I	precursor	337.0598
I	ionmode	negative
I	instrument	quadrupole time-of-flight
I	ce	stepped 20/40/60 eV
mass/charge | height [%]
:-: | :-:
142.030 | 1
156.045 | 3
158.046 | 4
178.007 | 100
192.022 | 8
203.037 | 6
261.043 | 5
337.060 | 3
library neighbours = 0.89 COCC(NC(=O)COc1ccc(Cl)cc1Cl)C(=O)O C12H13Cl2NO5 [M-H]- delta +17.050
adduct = [M-H]-
formula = C15H15ClN2O5
fragments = 203.037 C11H8ClN2-, 192.022 C10H7ClNO-, 178.007 C9H5ClNO-
smiles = COCC(NC(=O)COc1ccc(Cl)c2cccnc12)C(=O)O
